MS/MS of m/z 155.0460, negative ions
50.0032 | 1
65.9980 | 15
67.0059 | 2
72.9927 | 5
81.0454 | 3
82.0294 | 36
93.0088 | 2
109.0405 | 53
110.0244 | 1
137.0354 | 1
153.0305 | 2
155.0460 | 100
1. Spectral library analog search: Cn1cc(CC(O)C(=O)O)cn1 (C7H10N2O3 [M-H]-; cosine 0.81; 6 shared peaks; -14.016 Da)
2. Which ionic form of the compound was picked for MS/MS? [M-H]-
3. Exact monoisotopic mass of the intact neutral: 156.0535
4. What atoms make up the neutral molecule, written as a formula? C6H8N2O3
5. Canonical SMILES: Cn1cc(C(O)C(=O)O)cn1
6. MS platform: Orbitrap ID-X
7. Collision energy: NCE 20/30/60 merged
